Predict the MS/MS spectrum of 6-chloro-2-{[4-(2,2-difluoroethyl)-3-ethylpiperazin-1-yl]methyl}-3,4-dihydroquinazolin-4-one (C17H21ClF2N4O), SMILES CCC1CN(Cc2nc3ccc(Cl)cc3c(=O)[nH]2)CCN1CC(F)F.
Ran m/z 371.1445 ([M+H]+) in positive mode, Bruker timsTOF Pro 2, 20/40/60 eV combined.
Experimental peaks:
**intense [above 30% of base peak]** 371.145 [C17H22ClF2N4O+],191.136 [C9H17F2N2+],162.097 [C7H12F2N2+]
**moderate [5-30%]** 236.059 [C11H11ClN3O+],148.094 [C7H12F2N+],111.092 [C6H11N2+]
**faint [below 5%]** 181.017 [C8H6ClN2O+],149.090 [C6H11F2N2+],108.062 [C4H8F2N+],98.097 [C6H12N+],97.076
Collision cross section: 186.2
